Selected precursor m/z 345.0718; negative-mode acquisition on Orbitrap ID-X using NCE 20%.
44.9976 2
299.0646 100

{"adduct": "[M+HCOO]-", "neutral_mass": "300.0733", "formula": "C16H13FN2OS", "fragments": "299.0646 C16H12FN2OS-", "rdbe": "11", "groups": "amide; benzene ring; thiazole; aryl fluoride", "smiles": "n1c(C)sc2cc(NC(=O)Cc3ccc(F)cc3)ccc12"}
